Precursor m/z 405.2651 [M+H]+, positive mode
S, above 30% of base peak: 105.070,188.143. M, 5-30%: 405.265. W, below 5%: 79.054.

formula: C25H32N4O
fragments: 188.143 C13H18N+, 105.070 C8H9+
smiles: Cc1ccccc1CN1CCC(N2CCC(n3c(=O)[nH]c4ccccc43)CC2)CC1
name: TBPB
instrument: Orbitrap ID-X
collision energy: stepped or merged NCE 20/30/60
